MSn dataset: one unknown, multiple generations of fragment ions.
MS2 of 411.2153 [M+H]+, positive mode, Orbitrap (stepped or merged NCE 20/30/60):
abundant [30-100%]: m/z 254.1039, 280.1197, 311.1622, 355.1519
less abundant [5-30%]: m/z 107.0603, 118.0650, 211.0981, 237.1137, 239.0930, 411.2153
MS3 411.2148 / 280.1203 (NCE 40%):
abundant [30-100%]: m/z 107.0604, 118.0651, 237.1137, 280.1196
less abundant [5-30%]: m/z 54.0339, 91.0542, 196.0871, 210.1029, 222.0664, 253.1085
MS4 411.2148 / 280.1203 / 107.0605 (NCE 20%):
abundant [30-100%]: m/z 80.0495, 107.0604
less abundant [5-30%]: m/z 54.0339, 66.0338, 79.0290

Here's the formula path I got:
C21H27N6O3+, minus C6H13NO2 gives C15H14N5O+
- Based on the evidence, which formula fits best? C21H26N6O3
- SMILES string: CN(CCNc1ccc2ncc(-c3ccc(C(N)=O)cc3)n2n1)C(=O)OC(C)(C)C
